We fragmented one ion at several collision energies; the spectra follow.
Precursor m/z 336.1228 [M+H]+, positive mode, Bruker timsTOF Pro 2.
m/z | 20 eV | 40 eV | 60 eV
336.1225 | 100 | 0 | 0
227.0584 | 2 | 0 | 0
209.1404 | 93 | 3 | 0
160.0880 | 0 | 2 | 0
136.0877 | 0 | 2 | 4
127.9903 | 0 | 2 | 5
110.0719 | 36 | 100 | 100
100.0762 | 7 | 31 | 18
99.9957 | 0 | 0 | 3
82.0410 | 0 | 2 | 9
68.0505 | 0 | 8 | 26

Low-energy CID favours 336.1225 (C15H19ClN5O2+), whereas high-energy CID favours 110.0719 (C5H8N3+).
FRAGMENTS	209.1404 C10H17N4O+; 110.0719 C5H8N3+; 100.0762 C5H10NO+; 68.0505 C4H6N+
FORMULA	C15H18ClN5O2
NAME	4-chloro-2-[(2S,4R)-4-methoxy-2-{5H,6H,7H-pyrrolo[2,1-c][1,2,4]triazol-3-yl}pyrrolidine-1-carbonyl]-1H-pyrrole
SMILES	COC1CC(c2nnc3n2CCC3)N(C(=O)c2cc(Cl)c[nH]2)C1
